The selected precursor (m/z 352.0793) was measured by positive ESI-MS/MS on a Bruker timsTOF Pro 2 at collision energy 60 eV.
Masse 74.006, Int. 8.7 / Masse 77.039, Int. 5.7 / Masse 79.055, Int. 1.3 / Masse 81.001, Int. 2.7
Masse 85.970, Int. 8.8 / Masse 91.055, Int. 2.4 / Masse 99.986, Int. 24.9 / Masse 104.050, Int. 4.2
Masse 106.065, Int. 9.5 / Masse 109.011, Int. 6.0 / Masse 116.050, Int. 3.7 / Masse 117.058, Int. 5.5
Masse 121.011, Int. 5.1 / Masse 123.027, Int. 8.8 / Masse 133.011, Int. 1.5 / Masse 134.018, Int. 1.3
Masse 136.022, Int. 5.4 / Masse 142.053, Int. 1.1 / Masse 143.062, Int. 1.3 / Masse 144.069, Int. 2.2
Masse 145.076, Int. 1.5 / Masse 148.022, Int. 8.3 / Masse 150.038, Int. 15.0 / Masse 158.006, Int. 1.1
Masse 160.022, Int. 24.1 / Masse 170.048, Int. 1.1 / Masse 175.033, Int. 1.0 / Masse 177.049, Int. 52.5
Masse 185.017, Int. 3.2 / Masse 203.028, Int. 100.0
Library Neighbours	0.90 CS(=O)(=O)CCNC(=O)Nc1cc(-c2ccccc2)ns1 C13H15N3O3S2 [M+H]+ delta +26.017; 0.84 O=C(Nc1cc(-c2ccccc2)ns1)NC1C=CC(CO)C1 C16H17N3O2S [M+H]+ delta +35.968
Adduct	[M+H]+
Formula	C15H17N3O3S2
Fragments	203.028 C10H7N2OS+, 185.017 C10H5N2S+, 177.049 C9H9N2S+, 160.022 C9H6NS+, 99.986 C3H2NOS+, 77.039 C6H5+, 74.006 C2H4NS+
Rdbe	9
Smiles	CS(=O)(=O)C1(CNC(=O)Nc2cc(-c3ccccc3)ns2)CC1
Name	3-[(1-methanesulfonylcyclopropyl)methyl]-1-(3-phenyl-1,2-thiazol-5-yl)urea
